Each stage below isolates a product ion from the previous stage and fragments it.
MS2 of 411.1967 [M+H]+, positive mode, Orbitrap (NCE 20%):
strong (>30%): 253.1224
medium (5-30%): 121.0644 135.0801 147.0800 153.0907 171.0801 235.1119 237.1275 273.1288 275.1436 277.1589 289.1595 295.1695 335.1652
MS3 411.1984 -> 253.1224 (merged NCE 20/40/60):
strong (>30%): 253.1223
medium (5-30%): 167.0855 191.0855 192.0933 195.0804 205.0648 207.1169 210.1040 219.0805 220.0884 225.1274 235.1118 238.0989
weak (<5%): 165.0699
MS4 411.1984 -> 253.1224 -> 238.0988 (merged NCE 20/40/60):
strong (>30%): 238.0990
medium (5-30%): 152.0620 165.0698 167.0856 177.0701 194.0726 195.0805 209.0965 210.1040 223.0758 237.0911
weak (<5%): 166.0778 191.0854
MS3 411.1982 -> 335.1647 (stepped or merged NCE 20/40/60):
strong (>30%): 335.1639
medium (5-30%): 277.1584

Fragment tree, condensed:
C22H29F2O5+ -(C5H12F2O3)-> C17H17O2+ -(CH3)-> C16H14O2+
C22H29F2O5+ -(F2H6O2)-> C22H23O3+
1. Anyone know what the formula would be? C22H28F2O5
2. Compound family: Steroids and steroid derivatives / Hydroxysteroids
3. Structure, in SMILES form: CC1CC2C3CC(F)C4=CC(=O)C=CC4(C)C3(F)C(O)CC2(C)C1(O)C(=O)CO
